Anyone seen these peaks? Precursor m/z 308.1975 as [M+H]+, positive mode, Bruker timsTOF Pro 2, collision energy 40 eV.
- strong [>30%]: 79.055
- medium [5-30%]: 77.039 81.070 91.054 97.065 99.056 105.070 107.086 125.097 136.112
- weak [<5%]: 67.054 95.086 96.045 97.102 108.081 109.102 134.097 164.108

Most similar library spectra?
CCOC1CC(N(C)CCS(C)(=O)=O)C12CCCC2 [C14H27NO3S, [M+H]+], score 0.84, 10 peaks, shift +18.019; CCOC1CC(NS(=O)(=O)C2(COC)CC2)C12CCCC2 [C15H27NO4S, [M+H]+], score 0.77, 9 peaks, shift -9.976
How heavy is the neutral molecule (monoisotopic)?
307.1896
From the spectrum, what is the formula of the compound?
C16H25N3O3
Structural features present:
amide, secondary amine
Compound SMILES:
CCOC1CC(NCC(=O)Nc2cc(C)on2)C12CCCC2
